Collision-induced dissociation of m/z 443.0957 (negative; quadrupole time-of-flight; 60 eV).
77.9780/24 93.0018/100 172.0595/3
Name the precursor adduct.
[M+Cl]-
Provide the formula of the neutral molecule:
C18H21FN4O4S
Main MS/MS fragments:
93.0018 C2H5O2S-; 77.9780 CH2O2S-
Resolved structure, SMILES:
CN1C(=O)CC(CNC(=O)CS(C)(=O)=O)C1c1cnn(-c2ccc(F)cc2)c1
